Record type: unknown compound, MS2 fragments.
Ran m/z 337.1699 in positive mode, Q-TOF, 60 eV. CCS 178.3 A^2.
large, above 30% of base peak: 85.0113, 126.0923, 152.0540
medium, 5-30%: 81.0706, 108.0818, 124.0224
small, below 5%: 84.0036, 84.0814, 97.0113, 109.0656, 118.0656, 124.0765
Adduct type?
[M+H]+
Which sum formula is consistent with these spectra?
C16H24N4O2S
Write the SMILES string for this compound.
CC(NC(=O)N1CCCC(CC(N)=O)C1)c1csc(C2CC2)n1
